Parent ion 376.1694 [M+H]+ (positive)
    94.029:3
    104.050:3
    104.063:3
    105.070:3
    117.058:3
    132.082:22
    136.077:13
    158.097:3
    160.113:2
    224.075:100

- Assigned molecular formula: C19H25N3O3S
- Proposed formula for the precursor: C19H26N3O3S+
- Which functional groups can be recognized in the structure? amide; aniline nitrogen; sulfonamide; benzene ring
- Structure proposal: CC(NC(=O)c1cccn1C(C)C)c1ccc(N2CCCS2(=O)=O)cc1
- Instrument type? Bruker timsTOF Pro 2
- Collision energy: stepped 20/40/60 eV
- CCS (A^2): 193.0
